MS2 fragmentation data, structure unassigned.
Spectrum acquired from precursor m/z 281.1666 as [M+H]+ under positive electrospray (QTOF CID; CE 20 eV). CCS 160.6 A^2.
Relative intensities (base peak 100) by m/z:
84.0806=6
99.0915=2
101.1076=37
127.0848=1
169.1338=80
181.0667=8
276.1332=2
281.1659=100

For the [M+H]+ case the neutral comes to 281.1666 - 1.0073 = 280.1593 Da.
Mass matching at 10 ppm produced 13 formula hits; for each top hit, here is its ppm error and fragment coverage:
C8H21FN8S -0.2 ppm, 99%
C15H21FN2O2 +2.2 ppm, 99%
C10H22ClFN6 +5.3 ppm, 99%
C18H20N2O +6.3 ppm, 99%
C8H18F2N8O +7.7 ppm, 99%
On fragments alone C15H21FN2O2 and C18H20N2O are a draw. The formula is C15H21FN2O2 (+2.2 ppm, RDBE 6).
Reading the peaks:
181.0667 C10H10FO2+, loss of C5H12N2
169.1338 C9H17N2O+, loss of C6H5FO
101.1076 C5H13N2+, loss of C10H9FO2
84.0806 C5H10N+, loss of C10H12FNO2
Rough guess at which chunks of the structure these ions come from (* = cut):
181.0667 *C(=O)CCCOc1ccccc1F
169.1338 *CCCC(=O)N1CCC(CN)C1
101.1076 *N1CCC(CN)C1
All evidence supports C15H21FN2O2 with the connectivity NCC1CCN(C(=O)CCCOc2ccccc2F)C1.
